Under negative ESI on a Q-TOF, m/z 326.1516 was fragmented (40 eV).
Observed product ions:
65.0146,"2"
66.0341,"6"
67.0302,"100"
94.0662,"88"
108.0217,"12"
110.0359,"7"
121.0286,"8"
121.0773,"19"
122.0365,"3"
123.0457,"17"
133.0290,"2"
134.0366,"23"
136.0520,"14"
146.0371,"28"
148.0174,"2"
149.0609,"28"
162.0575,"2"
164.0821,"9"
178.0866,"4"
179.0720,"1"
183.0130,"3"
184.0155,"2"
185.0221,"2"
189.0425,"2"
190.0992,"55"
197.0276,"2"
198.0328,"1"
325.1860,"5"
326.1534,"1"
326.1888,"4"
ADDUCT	[M-H]-
NEUTRAL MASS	327.1583
FRAGMENTS	190.0992 C10H12N3O-; 149.0609 C9H9O2-; 146.0371 C7H4N3O-; 136.0520 C6H6N3O-; 134.0366 C6H4N3O-; 123.0457 C7H7O2-; 121.0773 C7H9N2-; 67.0302 C3H3N2-
FORMULA	C18H21N3O3
RDBE	10
GROUPS	amide; methoxy; benzene ring; pyrazole
SMILES	COc1ccc2c(c1)OCC(NC(=O)c1ccnn1C1CCC1)C2
